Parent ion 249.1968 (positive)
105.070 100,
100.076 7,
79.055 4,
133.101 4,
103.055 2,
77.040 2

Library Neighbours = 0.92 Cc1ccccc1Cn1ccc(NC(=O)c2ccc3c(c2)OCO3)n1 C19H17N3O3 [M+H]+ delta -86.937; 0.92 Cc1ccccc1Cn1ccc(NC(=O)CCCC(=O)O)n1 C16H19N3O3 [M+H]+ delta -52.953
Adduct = [M+H]+
Formula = C15H24N2O
Precursor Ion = C15H25N2O+
Fragments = 105.070 C8H9+, 100.076 C5H10NO+, 79.055 C6H7+
Smiles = Cc1ccc(CC(C)N(C)C(=O)CCCN)cc1
Instrument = Bruker timsTOF Pro 2
Collision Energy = 40 eV
Ccs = 157.4
